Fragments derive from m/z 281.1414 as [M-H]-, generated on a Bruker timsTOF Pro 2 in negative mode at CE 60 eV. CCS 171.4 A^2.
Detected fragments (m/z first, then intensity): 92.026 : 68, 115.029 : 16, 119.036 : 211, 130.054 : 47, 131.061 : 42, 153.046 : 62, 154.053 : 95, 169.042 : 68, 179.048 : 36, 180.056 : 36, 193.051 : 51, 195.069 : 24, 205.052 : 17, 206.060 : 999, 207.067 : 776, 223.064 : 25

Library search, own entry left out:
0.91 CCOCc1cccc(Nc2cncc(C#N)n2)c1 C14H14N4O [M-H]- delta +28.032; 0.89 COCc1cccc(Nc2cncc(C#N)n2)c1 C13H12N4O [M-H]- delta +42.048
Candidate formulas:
C16H18N4O (+2.2 ppm), C15H22O5 (+6.9 ppm), C9H15FN10 (+7.6 ppm), C11H24FN2O3P (-7.7 ppm), C13H22N4OS (-9.8 ppm); 19 CHNOPSFCl formulas within 10 ppm
Which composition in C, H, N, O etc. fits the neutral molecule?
C16H18N4O
Formula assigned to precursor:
C16H17N4O-
Putative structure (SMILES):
CC(C)(C)OCc1cccc(Nc2cncc(C#N)n2)c1
